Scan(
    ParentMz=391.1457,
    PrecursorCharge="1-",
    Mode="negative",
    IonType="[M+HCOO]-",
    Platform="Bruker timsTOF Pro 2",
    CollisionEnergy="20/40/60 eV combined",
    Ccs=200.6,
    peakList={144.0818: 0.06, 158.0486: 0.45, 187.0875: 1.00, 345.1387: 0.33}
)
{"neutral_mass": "346.1463", "candidate_formulas": "C12H17F3N8O (-0.7 ppm), C17H19F5N2 (+1.9 ppm), C17H22N4O2S (+3.3 ppm), C14H23F5N2S (-7.8 ppm), C11H27ClN4O4S (+9.7 ppm); 67 CHNOPSFCl formulas within 10 ppm", "formula": "C17H22N4O2S", "fragments": "345.1387 C17H21N4O2S-, 187.0875 C11H11N2O-", "smiles": "CCc1noc(-c2ccc(CCNC(=O)N3CCSCC3)cc2)n1"}
